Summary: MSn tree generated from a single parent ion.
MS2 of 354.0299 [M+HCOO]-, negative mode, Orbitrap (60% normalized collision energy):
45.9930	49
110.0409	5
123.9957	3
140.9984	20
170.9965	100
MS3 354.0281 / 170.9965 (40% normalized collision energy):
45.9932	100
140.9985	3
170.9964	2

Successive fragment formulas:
C14H10ClFN3O5-, minus C8H6FNO3 gives C6H4ClN2O2-
Formula	C13H9ClFN3O3
Smiles	O=C(Nc1ccc(F)cc1)Nc1ccc(Cl)c([N+](=O)[O-])c1
Name	DTHIB
